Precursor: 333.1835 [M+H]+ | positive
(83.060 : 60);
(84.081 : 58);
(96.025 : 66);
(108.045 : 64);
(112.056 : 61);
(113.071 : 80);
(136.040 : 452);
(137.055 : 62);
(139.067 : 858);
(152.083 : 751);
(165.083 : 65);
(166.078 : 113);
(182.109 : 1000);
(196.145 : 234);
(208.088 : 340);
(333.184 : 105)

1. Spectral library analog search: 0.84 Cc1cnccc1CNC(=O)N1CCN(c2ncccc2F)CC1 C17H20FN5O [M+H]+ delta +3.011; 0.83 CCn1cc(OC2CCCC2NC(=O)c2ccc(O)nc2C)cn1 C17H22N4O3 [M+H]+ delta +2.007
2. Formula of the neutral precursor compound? C16H21FN6O
3. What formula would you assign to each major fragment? 182.109 C9H13FN3+; 152.083 C7H10N3O+; 139.067 C7H8FN2+
4. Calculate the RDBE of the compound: 9
5. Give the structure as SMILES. Cc1nn(C)c(C)c1NC(=O)N1CCN(c2ncccc2F)CC1
6. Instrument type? Bruker timsTOF Pro 2
7. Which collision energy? stepped 20/40/60 eV
8. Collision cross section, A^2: 181.2
